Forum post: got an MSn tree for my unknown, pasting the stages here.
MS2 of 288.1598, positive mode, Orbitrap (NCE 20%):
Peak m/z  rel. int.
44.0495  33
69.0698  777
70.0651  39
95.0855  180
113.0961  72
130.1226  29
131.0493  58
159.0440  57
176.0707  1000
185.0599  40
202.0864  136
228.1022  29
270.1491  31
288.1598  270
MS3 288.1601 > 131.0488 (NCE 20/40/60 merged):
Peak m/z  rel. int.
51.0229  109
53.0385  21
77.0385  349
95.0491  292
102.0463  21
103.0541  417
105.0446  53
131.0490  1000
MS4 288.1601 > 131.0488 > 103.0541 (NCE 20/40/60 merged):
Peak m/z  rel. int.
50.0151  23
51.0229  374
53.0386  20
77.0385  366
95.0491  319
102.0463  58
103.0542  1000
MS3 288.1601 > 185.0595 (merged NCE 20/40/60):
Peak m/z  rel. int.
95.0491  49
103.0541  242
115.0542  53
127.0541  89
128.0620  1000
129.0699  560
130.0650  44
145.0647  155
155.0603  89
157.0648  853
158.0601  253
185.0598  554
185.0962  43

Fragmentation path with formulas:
C17H22NO3+ -(C8H15NO2)-> C9H7O+ -(CO)-> C8H7+
C17H22NO3+ -(C5H13NO)-> C12H9O2+
adduct: [M+H]+
formula: C17H21NO3
smiles: CC1CC(NC(=O)Cc2coc3ccccc23)CC(C)O1
